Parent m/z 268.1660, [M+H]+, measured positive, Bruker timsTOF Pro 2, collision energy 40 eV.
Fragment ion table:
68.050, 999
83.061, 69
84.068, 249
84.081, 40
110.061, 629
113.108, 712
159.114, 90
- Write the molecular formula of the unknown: C13H21N3O3
- So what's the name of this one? 2-{4-[(3,5-dimethyl-1,2-oxazol-4-yl)methyl]piperazin-1-yl}propanoic acid
- Annotated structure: Cc1noc(C)c1CN1CCN(C(C)C(=O)O)CC1
